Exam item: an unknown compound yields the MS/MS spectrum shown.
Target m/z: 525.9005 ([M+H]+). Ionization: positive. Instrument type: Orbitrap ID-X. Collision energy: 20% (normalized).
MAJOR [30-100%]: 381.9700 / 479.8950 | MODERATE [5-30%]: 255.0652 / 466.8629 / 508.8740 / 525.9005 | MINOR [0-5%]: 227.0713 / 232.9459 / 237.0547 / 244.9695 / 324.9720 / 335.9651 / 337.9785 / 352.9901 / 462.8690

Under [M+H]+, neutral M equals 525.9005 - 1.0073 = 524.8932 Da.
Allowing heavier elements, C15H13I2NO4 fits at -0.3 ppm (RDBE 9).
With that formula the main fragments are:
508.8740 C15H11I2O4+, loss of ammonia (H3N)
479.8950 C14H12I2NO2+, loss of formic acid (or H2O + CO) (CH2O2)
381.9700 C15H11IO4+, loss of H3IN
335.9651 C14H9IO2+, loss of CH5INO2
255.0652 C15H11O4+, loss of H3I2N
Which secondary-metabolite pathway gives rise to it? Amino acids and Peptides; Small peptides; Aminoacids
The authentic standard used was 3,3'-Diiodo-L-thyronine, C15H13I2NO4, SMILES NC(Cc1ccc(Oc2ccc(O)c(I)c2)c(I)c1)C(=O)O.
